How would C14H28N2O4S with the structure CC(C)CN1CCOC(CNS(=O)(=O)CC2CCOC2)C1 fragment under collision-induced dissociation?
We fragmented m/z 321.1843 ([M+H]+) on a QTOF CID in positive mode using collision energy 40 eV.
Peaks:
<mz>67.0551 70.0655 74.0604 82.0653 83.0495 86.0602 88.0760 100.0762 100.1120 112.0750 112.1120 129.1024 130.1232 142.1231 144.1389 149.0273 156.1388 178.0544 265.1220 321.1851</mz>
<relInt>8 11 23 8 27 11 38 100 10 8 10 14 27 11 15 34 85 12 45 90</relInt>
<label>"C5H7+" "C4H8N+" "C3H8NO+" "C5H8N+" "C5H7O+" "C4H8NO+" "C4H10NO+" "C5H10NO+" "C6H14N+" "C6H10NO+" "C7H14N+" "C6H13N2O+" "C7H16NO+" "C8H16NO+" "C8H18NO+" "C5H9O3S+" "C9H18NO+" "C6H12NO3S+" "C10H21N2O4S+" "C14H29N2O4S+"</label>
